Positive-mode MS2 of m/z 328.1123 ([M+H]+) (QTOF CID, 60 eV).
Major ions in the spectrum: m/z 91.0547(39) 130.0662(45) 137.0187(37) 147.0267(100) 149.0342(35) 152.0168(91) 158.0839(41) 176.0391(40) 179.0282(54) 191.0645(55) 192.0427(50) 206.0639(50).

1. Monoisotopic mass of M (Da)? 327.1041
2. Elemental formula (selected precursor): C17H18N3O2S+
3. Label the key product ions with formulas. 191.0645 C10H11N2S+, 179.0282 C8H7N2OS+, 176.0391 C9H8N2S+, 137.0187 C6H5N2S+
4. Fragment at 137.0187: C6H5N2S+
5. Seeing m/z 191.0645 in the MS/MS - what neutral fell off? C7H7NO2
6. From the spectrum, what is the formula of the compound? C17H17N3O2S
7. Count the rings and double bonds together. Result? 11
8. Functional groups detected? pyridine, thiophene, pyrimidine
9. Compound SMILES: O=c1[nH]c(Cn2ccccc2=O)nc2sc3c(c12)CCCCC3
